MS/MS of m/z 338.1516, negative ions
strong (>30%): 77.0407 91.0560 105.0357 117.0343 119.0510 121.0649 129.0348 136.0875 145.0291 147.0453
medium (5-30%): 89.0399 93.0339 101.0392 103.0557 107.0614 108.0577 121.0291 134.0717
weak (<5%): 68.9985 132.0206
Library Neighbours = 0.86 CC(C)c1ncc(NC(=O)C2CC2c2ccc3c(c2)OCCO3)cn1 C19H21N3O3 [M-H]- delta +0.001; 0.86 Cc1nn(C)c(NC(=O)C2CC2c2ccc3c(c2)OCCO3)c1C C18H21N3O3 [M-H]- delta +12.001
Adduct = [M-H]-
Candidate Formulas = C19H21N3O3 (+1.7 ppm), C12H26FN5OS2 (+7.7 ppm), C12H26N3O6P (+8.7 ppm); 43 CHNOPSFCl formulas within 10 ppm
Formula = C19H21N3O3
Precursor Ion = C19H20N3O3-
Rdbe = 11
Groups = amide; benzene ring; pyrazole
Smiles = Cn1nc2c(c1NC(=O)C1CC1c1ccc3c(c1)OCCO3)CCC2
Instrument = Bruker timsTOF Pro 2
Collision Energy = 60 eV
Ccs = 195.7
